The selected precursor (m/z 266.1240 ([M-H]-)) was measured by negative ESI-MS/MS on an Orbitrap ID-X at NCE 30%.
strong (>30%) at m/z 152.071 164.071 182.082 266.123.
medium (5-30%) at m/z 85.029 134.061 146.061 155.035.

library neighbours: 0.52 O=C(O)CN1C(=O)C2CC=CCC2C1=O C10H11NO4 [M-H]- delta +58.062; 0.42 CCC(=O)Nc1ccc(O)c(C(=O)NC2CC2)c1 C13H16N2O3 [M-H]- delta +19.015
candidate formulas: C10H21NO7 (-2.0 ppm), C11H22FNO3S (+3.1 ppm), C7H21N7S2 (+4.8 ppm); 5 CHNOPSFCl formulas within 5 ppm
formula: C10H21NO7
class: Alcohols and polyols
smiles: C(O)C(CO)NC1CC(O)(CO)C(O)C(O)C1O
name: voglibose
